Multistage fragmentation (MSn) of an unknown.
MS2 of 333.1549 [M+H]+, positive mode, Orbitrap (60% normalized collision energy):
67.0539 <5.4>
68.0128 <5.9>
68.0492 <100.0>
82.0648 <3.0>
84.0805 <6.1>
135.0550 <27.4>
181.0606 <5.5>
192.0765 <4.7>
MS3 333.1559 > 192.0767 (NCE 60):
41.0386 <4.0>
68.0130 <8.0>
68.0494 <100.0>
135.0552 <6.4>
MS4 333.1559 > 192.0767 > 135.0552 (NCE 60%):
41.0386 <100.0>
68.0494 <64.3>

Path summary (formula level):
C16H21N4O4+ -(C7H11NO2)-> C9H10N3O2+ -(C2H3NO)-> C7H7N2O+
1. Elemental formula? C16H20N4O4
2. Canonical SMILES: O=C(c1cc(=O)[nH]c(C2CC2)n1)N1CCC(N2CCOC2=O)CC1
